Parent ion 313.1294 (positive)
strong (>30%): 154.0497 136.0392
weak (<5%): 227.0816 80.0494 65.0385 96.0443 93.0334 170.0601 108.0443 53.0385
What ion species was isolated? [M+H]+. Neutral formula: C16H16N4O3. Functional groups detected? amide, pyridine, furan, pyrazole. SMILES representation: Cn1cccc(C(=O)NCC(c2ccco2)n2cccn2)c1=O. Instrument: Orbitrap ID-X. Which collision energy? NCE 60.
